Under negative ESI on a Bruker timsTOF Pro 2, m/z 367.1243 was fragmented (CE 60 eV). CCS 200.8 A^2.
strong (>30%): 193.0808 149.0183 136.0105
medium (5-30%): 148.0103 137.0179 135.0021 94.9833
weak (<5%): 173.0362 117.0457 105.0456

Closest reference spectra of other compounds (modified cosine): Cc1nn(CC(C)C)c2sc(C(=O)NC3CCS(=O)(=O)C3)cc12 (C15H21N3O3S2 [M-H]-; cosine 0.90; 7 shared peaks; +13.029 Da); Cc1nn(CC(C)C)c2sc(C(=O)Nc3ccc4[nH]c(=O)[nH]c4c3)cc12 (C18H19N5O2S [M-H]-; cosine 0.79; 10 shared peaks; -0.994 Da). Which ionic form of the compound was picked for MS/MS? [M-H]-. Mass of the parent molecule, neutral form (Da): 368.1307. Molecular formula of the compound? C19H20N4O2S. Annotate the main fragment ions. 193.0808 C10H13N2S-, 149.0183 C7H5N2S-, 136.0105 C6H4N2S-. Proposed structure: Cc1nc2cc(NC(=O)c3cc4c(C)nn(CC(C)C)c4s3)ccc2o1.
